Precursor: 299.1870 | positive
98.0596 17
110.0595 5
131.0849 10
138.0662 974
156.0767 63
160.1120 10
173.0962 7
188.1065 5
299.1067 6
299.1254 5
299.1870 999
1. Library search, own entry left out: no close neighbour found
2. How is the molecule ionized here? [M+H]+
3. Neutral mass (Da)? 298.1794
4. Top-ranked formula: C17H22N4O
5. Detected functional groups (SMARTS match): amide; benzene ring
6. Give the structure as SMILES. c1ccc2c(c1)CCCCCN2C(=O)c1nn(CC)nc1C
7. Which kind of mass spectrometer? Orbitrap ID-X
8. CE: NCE 20
